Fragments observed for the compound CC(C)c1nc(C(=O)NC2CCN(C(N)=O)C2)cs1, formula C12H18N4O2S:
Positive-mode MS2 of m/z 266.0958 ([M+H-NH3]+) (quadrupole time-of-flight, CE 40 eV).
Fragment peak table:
83.991	162	C3H2NS+
99.028	22
111.001	313	C4H3N2S+
126.038	117	C6H8NS+
137.016	28	C6H5N2S+
138.025	158	C6H6N2S+
153.049	999	C7H9N2S+
154.032	538	C7H8NOS+
155.041	123	C7H9NOS+
156.030	22
CCS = 159.1
